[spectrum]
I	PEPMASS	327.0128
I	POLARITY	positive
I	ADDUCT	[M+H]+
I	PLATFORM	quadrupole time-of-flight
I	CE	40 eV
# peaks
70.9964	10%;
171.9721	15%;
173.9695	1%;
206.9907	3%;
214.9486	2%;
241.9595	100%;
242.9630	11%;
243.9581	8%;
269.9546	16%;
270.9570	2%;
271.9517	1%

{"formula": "C14H12Cl2N2OS", "fragments": "269.9546 C11H6Cl2NOS+; 241.9595 C10H6Cl2NS+", "smiles": "O=C(Cc1csc(-c2ccc(Cl)cc2Cl)n1)NC1CC1", "name": "N-cyclopropyl-2-[2-(2,4-dichlorophenyl)-1,3-thiazol-4-yl]acetamide"}
